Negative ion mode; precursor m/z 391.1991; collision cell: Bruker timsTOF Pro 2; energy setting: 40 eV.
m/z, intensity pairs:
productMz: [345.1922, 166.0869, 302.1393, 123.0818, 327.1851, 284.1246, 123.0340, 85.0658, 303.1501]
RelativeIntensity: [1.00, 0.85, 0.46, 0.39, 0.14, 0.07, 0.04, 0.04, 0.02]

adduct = [M+HCOO]-
formula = C18H26N4O3
smiles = Cc1oc(C(C)C)cc1C(=O)NCC1CC(c2nncn2C)CC1O
